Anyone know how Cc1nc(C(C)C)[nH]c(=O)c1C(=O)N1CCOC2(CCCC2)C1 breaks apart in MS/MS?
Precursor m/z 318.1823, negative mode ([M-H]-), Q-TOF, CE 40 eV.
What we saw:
[151.0880, 100%]
[318.1819, 99%]
[177.0669, 28%]
[195.0784, 15%]
[255.1381, 8%]
[220.1092, 8%]
[274.1548, 5%]
[149.0705, 5%]
[150.0806, 4%]
[300.1728, 2%]
[234.1256, 2%]
Ion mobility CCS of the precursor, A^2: 256.1
